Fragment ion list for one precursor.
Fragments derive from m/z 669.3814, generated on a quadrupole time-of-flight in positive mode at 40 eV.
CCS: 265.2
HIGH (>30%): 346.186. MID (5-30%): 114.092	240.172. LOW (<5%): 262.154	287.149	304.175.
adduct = [2M+Na]+
formula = C15H25N5O3
smiles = COC1CC(C(=O)N2CCN(Cc3noc(C)n3)CC2)N(C)C1
